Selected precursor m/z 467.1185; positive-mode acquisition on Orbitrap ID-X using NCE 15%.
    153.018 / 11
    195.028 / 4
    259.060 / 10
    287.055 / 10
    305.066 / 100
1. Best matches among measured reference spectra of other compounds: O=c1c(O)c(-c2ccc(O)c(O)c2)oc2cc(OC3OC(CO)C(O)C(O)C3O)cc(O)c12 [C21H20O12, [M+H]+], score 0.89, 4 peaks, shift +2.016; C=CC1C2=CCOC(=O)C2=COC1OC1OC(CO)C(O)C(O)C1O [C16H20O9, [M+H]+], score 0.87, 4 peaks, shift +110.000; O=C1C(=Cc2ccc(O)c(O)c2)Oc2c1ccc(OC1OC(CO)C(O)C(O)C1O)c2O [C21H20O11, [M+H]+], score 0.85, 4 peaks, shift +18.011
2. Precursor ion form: [M+H]+
3. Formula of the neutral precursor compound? C21H22O12
4. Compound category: Phenylpropanoids and polyketides / Flavonoids
5. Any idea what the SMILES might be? O=C1c2c(O)cc(OC3OC(CO)C(O)C(O)C3O)cc2OC(c2ccc(O)c(O)c2)C1O
6. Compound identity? Taxifolin 7-glucoside
7. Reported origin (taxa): Rhododendron prunifolium, Rhododendron bakeri
